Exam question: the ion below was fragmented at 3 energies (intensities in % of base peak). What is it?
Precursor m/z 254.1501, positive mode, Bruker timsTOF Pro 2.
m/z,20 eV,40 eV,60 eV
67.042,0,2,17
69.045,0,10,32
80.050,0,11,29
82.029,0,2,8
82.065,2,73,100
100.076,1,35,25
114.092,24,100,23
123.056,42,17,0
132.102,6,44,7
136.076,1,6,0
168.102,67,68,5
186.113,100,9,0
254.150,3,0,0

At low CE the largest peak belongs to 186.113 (C9H16NO3+); by high CE, 82.065 (C5H8N+) is largest.
Ion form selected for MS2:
[M+H]+
Formula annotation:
C12H19N3O3
Propose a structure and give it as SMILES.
COC1CC(CO)N(C(=O)CCn2cccn2)C1
